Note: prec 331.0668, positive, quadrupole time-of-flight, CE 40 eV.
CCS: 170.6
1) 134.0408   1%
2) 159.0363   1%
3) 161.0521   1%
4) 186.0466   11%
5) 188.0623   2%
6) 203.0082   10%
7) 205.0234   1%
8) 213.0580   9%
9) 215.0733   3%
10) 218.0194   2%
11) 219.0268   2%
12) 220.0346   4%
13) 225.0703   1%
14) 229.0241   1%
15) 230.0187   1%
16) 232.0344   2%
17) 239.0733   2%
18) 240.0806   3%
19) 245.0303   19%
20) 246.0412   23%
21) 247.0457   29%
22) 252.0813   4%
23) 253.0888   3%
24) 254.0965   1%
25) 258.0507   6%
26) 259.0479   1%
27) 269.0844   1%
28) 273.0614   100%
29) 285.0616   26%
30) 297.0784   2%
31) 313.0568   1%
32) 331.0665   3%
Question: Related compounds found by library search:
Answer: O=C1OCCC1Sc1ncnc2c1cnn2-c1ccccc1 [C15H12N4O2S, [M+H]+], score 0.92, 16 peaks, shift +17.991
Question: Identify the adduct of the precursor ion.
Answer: [M+H]+
Question: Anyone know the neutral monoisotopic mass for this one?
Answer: 330.0587
Question: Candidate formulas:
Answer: C15H11FN4O2S (+2.6 ppm), C8H16Cl2N6O4 (-4.5 ppm), C10H17F2N2O4PS (-5.9 ppm), C8H11F4N6O2P (-6.7 ppm), C19H13ClF2O (-8.4 ppm); 99 CHNOPSFCl formulas within 10 ppm
Question: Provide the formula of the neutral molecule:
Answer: C15H11FN4O2S
Question: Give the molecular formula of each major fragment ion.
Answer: 285.0616 C14H10FN4S+, 273.0614 C13H10FN4S+, 258.0507 C13H9FN3S+, 247.0457 C11H8FN4S+, 245.0303 C11H6FN4S+, 215.0733 C11H8FN4+, 213.0580 C11H6FN4+
Question: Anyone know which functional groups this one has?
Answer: lactone; thioether; benzene ring; pyrazole; pyrimidine; aryl fluoride
Question: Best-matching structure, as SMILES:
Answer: O=C1OCCC1Sc1ncnc2c1cnn2-c1ccc(F)cc1
Question: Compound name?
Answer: 3-{[1-(4-fluorophenyl)-1H-pyrazolo[3,4-d]pyrimidin-4-yl]sulfanyl}oxolan-2-one
